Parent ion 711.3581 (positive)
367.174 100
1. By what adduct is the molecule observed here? [2M+Na]+
2. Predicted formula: C18H24N4O3
3. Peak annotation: 367.174 C18H24N4NaO3+
4. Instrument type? Bruker timsTOF Pro 2
5. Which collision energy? 40 eV
6. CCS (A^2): 258.8
